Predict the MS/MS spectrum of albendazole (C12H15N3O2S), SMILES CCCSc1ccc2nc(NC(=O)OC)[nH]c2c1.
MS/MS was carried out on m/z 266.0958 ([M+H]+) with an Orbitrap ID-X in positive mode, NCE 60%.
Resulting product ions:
dominant (> 30 %): [159.043 [C8H5N3O+]	191.015 [C8H5N3OS+]	192.023 [C8H6N3OS+]]
intermediate (5–30 %): [163.020 [C7H5N3S+]	234.069 [C11H12N3OS+]]
minor (≤ 5 %): [136.009	164.028 [C7H6N3S+]]
